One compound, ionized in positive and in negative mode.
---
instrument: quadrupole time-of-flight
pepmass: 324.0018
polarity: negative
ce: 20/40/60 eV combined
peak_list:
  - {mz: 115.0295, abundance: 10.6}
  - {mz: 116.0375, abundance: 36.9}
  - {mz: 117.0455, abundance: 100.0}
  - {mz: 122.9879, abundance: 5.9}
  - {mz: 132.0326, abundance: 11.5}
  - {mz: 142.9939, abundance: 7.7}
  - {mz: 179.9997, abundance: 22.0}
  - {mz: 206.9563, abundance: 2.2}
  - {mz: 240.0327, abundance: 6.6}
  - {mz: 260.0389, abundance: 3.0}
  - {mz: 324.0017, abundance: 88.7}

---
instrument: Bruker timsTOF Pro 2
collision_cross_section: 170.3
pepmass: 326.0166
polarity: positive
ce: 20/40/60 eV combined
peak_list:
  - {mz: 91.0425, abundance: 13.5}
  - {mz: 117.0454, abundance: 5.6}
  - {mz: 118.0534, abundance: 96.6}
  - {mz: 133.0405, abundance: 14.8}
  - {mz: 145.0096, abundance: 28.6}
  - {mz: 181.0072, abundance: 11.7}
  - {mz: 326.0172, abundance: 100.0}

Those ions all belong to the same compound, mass 325.0091 from 324.0018 as [M-H]-; 325.0093 from 326.0166 as [M+H]+.
{"formula": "C13H9ClFN3O2S", "fragments": "from the [M+H]+ precursor, 181.0072 C7H5N2O2S+", "smiles": "O=S(=O)(Nc1ccc(Cl)cc1F)c1c[nH]c2ncccc12"}
